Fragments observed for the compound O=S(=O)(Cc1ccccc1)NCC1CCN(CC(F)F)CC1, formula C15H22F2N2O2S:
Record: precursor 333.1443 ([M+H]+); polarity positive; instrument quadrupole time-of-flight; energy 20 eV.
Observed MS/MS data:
over 30% | 91.0546 162.1092 333.1446
5 to 30% | 160.0940
up to 5% | 177.1203 269.1830
